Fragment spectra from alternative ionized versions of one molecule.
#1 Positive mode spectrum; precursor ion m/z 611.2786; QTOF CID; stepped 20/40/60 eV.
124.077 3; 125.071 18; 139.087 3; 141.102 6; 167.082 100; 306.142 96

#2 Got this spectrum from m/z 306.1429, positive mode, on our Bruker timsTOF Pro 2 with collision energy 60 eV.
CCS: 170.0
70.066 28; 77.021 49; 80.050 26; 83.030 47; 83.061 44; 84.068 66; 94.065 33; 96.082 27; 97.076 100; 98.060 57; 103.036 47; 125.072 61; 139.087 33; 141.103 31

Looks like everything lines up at 305.1357 from 611.2786 as [2M+H]+; 305.1356 from 306.1429 as [M+H]+ neutral.
FORMULA	C13H18F3N3O2
FRAGMENTS	from the [M+H]+ precursor, 103.036 C5H5F2+; 98.060 C5H8NO+; 97.076 C5H9N2+; 84.068 C4H8N2+; 77.021 C3H3F2+
SMILES	O=C(NC(C1CC1)C(F)(F)F)N1CCN2C(=O)CCC2C1
